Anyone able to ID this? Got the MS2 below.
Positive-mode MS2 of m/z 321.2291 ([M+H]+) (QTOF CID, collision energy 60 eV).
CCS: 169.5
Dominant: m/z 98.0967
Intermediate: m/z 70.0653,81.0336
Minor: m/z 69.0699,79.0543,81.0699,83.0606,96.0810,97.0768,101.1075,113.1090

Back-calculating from [M+H]+, 321.2291 - 1.0073 yields a neutral mass of 320.2218 Da.
Formula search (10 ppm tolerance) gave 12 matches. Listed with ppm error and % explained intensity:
C10H28N10S -0.3 ppm, 100%
C17H28N4O2 +1.9 ppm, 100%
C12H26F2N8 -9.4 ppm, 100%
The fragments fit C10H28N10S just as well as C17H28N4O2, but the true formula is C17H28N4O2 (+1.9 ppm, RDBE 6).
Subformula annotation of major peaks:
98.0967 C6H12N+, loss of C11H17N3O2
81.0336 C5H5O+, loss of C12H24N4O
70.0653 C4H8N+, loss of C13H21N3O2
69.0699 C5H9+, loss of C12H20N4O2
Substructures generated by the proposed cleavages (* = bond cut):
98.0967 *CC1CCN(*)CC1
81.0336 *Cc1ccoc1
Annotation: CN1CCN(CC2CCN(C(=O)NCc3ccoc3)CC2)CC1, C17H28N4O2
